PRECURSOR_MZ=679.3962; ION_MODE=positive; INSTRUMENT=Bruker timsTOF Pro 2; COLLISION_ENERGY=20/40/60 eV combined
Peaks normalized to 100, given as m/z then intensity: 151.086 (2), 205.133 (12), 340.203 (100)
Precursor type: [2M+H]+. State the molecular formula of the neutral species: C20H25N3O2. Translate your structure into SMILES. Cn1ccc(CN2CCC(NC(=O)Cc3ccccc3)CC2)cc1=O.
